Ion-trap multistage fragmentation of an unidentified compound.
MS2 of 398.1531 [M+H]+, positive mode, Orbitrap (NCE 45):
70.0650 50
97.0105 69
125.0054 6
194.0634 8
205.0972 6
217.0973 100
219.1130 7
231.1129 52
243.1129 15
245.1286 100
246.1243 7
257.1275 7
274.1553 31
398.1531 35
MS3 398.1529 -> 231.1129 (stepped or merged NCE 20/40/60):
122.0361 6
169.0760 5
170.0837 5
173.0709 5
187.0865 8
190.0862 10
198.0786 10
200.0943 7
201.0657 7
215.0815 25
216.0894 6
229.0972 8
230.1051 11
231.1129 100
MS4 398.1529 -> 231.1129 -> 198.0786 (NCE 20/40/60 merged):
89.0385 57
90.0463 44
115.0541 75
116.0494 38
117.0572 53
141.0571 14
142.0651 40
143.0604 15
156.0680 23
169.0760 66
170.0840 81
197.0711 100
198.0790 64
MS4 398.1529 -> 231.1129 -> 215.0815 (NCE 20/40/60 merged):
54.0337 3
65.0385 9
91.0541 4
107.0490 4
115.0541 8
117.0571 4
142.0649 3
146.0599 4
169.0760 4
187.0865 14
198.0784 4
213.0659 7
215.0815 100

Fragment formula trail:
C21H24N3O3S+ -(C8H9NOS)-> C13H15N2O2+ -(CH5O)-> C12H10N2O+
C21H24N3O3S+ -(C8H9NOS)-> C13H15N2O2+ -(CH4)-> C12H11N2O2+
Identify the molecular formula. C21H23N3O3S
SMILES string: COc1ccc(-c2cc3n(n2)CCCN(C(=O)Cc2cccs2)C3)cc1OC
Name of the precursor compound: 1-[2-(3,4-dimethoxyphenyl)-7,8-dihydro-4H-pyrazolo[1,5-a][1,4]diazepin-5(6H)-yl]-2-(2-thienyl)-1-ethanone
